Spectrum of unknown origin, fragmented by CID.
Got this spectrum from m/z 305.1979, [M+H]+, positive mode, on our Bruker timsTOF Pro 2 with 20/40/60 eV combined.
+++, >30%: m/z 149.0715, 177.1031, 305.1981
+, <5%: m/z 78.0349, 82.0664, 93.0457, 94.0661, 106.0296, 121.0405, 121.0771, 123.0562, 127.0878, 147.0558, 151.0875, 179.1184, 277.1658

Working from [M+H]+: M = 305.1979 - 1.0073 = 304.1906 Da.
Candidates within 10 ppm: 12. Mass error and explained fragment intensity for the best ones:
C16H24N4O2 +2.3 ppm, 100%
C11H25ClN8 +5.1 ppm, 93%
C9H21FN10O +7.4 ppm, 59%
C11H25ClN8 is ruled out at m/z 127.0878, a fragment that C16H24N4O2 explains as C6H11N2O+.
The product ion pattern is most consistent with C16H24N4O2 (mass error +2.3 ppm, RDBE 7).
With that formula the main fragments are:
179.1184 C10H15N2O+, loss of C6H10N2O
177.1031 C10H13N2O+, loss of C6H12N2O
151.0875 C8H11N2O+, loss of C8H14N2O
149.0715 C8H9N2O+, loss of C8H16N2O
121.0405 C6H5N2O+, loss of C10H20N2O
82.0664 C5H8N+, loss of C11H17N3O2
Substructures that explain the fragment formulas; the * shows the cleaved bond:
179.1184 *C(=O)c1ccc(N(CC)CC)nc1
177.1031 *C(=O)c1ccc(N(CC)CC)nc1
82.0664 *C1CCN(*)CC1
Result: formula C16H24N4O2, SMILES CCN(CC)c1ccc(C(=O)N2CCC(C(N)=O)CC2)cn1
